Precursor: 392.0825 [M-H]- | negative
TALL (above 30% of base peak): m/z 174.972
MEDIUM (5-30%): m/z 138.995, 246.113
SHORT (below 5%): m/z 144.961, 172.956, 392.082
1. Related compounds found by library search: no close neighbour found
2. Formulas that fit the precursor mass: C20H21Cl2NO3 (-0.2 ppm), C12H9F6N9 (+3.2 ppm), C14H15F4N5O2S (+3.9 ppm), C18H19NO7S (+4.0 ppm); 80 CHNOPSFCl formulas within 5 ppm
3. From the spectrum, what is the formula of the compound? C20H21Cl2NO3
4. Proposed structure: O=C(NCC1(c2ccccc2)CCOCC1)C(O)c1cc(Cl)cc(Cl)c1
5. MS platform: Orbitrap ID-X
6. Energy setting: NCE 30
